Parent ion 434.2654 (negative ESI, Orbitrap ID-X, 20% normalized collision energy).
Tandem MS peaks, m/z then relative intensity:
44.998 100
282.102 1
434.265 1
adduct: [M+HCOO]-
formula: C22H35N3O3
groups: alcohol; tertiary amine; urea; benzene ring; piperidine
smiles: CC1CC(CNC(=O)NCC2CCN(CC(O)c3ccccc3)CC2)CCO1
